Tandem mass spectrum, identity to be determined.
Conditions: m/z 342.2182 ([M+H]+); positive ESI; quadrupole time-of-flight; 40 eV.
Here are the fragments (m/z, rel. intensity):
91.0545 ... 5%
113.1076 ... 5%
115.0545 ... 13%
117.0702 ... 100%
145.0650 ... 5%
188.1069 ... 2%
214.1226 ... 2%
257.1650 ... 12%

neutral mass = 341.2103
formula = C20H27N3O2
rdbe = 9
smiles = CC(C(=O)NC1CC1)N1CCN(C(=O)C2(c3ccccc3)CC2)CC1
